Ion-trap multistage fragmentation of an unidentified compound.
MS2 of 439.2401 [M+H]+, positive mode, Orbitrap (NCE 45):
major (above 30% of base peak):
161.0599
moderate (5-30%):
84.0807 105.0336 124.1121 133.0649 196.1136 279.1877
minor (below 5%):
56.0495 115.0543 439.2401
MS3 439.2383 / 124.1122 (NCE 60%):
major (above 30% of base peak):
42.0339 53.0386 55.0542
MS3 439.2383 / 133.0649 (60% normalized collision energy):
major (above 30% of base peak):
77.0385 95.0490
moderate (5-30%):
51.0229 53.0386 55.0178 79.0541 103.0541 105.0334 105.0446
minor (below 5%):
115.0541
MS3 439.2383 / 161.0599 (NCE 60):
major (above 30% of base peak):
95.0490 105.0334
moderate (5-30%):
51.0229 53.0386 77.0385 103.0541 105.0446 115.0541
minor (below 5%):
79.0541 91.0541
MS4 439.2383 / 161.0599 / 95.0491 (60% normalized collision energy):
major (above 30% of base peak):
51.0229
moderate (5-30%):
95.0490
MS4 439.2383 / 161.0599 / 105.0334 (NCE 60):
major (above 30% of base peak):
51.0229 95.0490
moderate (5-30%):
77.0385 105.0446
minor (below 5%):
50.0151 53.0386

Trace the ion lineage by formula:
C26H32FN2O3+, minus C18H18FNO3 gives C8H14N+
C26H32FN2O3+, minus C17H23FN2O2 gives C9H9O+
C26H32FN2O3+, minus C16H23FN2O gives C10H9O2+, minus C4H2O gives C6H7O+
C26H32FN2O3+, minus C16H23FN2O gives C10H9O2+, minus C3H4O gives C7H5O+
FORMULA	C26H31FN2O3
SMILES	O=C(CCC(=O)N1CCC(N2CCC(Oc3ccccc3F)CC2)CC1)c1ccccc1
